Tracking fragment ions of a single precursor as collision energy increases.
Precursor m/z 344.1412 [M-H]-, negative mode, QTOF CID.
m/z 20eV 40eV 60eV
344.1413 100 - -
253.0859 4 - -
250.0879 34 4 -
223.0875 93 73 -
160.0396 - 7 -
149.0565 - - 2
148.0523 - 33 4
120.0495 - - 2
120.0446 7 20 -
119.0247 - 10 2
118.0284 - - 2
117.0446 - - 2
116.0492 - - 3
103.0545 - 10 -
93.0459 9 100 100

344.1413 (C21H18N3O2-) dominates at low energy and 93.0459 (C5H5N2-) at high energy.
FRAGMENTS: 250.0879 C16H12NO2-; 223.0875 C14H11N2O-; 148.0523 C7H6N3O-; 120.0446 C7H6NO-; 119.0247 C6H3N2O-; 93.0459 C5H5N2-
FORMULA: C21H19N3O2
SMILES: n1cccc(NC(=O)C(Cc2ccccc2)NC(=O)c2ccccc2)c1
